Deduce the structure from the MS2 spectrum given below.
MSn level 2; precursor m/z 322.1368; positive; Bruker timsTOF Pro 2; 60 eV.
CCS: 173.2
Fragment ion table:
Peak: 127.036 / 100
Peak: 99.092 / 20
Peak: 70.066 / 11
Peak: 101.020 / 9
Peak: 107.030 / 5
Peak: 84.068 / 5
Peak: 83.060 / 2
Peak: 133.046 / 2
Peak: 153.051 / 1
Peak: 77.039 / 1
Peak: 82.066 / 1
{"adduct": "[M+H]+", "formula": "C16H17F2N3O2", "groups": "amide, tertiary amine, benzene ring, piperazine, aryl fluoride", "name": "2-(2,3-difluorophenyl)-1-{4-[(1,2-oxazol-3-yl)methyl]piperazin-1-yl}ethan-1-one", "smiles": "N1(C(=O)Cc2cccc(F)c2F)CCN(Cc2ccon2)CC1"}
